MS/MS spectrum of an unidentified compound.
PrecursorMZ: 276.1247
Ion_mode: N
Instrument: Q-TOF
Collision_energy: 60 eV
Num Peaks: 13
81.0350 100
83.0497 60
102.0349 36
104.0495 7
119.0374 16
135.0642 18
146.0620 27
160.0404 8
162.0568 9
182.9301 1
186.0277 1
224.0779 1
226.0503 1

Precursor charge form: [M-H]-. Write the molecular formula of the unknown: C15H19NO4. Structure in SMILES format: O=C(O)c1ccc(C(=O)NCCOC2CCCC2)cc1. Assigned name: 4-{[2-(cyclopentyloxy)ethyl]carbamoyl}benzoic acid.
